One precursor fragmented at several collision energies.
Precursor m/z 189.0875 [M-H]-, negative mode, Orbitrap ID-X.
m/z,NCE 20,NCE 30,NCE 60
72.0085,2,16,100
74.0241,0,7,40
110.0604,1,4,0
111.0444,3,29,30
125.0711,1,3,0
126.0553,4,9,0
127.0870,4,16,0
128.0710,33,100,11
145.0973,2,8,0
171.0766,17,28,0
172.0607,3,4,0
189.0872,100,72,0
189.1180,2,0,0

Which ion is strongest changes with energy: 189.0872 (C7H13N2O4-) at the low end, 72.0085 (C2H2NO2-) at the high end.
- Empirical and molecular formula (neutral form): C7H14N2O4
- Canonical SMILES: C(=O)(O)C(N)CCCC(N)C(=O)O
- Compound: 2,6-Diaminopimelic acid
